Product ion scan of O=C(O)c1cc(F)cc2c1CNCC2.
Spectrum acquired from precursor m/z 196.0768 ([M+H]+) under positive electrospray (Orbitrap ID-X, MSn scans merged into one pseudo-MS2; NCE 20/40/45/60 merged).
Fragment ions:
(103.0540 26) <C8H7+>
(109.0446 46) <C7H6F+>
(115.0540 66) <C9H7+>
(117.0571 62) <C8H7N+>
(130.0649 28) <C9H8N+>
(133.0446 95) <C9H6F+>
(135.0478 25) <C8H6FN+>
(135.0603 59) <C9H8F+>
(151.0552 33) <C9H8FO+>
(151.0789 27) <C9H10FN+>
(161.0396 117) <C10H6FO+>
(178.0664 232) <C10H9FNO+>
(196.0771 1000) <C10H11FNO2+>
